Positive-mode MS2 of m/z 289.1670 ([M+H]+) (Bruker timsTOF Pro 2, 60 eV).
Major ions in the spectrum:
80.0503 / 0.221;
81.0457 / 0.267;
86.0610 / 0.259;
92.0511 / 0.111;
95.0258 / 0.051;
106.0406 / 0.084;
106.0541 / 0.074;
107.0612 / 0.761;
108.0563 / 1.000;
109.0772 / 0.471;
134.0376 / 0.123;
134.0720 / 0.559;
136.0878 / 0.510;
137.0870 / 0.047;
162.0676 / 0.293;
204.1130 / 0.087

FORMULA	C15H20N4O2
SMILES	O=C(CCCNC(=O)C1CC1)Nc1cnc(C2CC2)nc1
